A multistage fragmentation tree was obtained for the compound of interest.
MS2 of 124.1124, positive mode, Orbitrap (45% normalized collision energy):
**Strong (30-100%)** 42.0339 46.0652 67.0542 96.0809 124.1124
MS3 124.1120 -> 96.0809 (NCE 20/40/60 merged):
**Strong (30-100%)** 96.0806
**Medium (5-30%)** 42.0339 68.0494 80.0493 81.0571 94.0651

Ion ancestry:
C8H14N+ -(C2H4)-> C6H10N+
{"adduct": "[M+H-H2O]+", "formula": "C8H15NO", "smiles": "CN1C2CCC1CC(O)C2", "name": "Tropine"}
